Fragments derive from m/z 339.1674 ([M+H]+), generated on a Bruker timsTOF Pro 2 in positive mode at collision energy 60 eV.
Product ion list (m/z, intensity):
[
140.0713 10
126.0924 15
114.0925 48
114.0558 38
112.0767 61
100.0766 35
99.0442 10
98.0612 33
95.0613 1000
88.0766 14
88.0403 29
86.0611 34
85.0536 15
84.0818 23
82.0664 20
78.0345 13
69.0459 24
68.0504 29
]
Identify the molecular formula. C15H22N4O5. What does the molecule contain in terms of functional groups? carboxylic acid; amide; morpholine; pyrazole. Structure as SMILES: CC(=O)N(CC(=O)O)CC1CN(C(=O)C(C)n2cccn2)CCO1.
